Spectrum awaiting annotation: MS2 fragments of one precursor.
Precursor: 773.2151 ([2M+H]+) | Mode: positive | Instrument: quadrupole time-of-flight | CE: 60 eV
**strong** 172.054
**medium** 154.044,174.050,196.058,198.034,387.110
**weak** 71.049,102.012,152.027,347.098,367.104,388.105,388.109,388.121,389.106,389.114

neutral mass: 386.1024
precursor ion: C32H35F6N8O4S2+
formula: C16H17F3N4O2S
smiles: O=C(NCCc1ccc(C(F)(F)F)cc1)Nc1nnc(C2CCCO2)s1
